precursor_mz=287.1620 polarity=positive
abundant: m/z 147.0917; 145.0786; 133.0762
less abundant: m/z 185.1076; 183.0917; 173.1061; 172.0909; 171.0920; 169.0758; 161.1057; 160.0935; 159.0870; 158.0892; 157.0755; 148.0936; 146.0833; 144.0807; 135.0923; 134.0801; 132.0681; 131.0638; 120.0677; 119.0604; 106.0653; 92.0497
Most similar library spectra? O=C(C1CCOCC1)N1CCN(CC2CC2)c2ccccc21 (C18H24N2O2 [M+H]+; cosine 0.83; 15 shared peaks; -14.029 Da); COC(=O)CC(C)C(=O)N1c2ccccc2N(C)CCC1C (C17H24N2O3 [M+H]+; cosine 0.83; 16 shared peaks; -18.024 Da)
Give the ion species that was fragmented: [M+H]+
Candidate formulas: C14H18N6O (+1.8 ppm), C19H20F2 (+5.0 ppm), C11H24F2N2O2S (+7.2 ppm); 20 CHNOPSFCl formulas within 10 ppm
Top-ranked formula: C14H18N6O
The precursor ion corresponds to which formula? C14H19N6O+
Detected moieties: amide; aniline nitrogen; benzene ring
Best-matching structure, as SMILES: c12ccccc1N(C)CCC(C)N2C(=O)Cn1cnnn1
Which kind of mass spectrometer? Bruker timsTOF Pro 2
Energy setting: 40 eV
CCS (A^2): 160.6
